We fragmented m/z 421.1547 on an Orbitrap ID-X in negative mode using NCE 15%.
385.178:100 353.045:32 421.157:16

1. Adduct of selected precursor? [M+Cl]-
2. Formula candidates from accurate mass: C18H27FN2O6 (0.0 ppm), C19H31O6P (-1.4 ppm), C21H26N2O5 (+2.9 ppm); 43 CHNOPSFCl formulas within 5 ppm
3. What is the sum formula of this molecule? C21H26N2O5
4. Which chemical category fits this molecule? Benzoxazinones
5. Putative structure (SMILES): COc1ccc(CC(C)(C)NCC(O)c2cc(O)cc3c2OCC(=O)N3)cc1
6. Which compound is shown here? Olodaterol
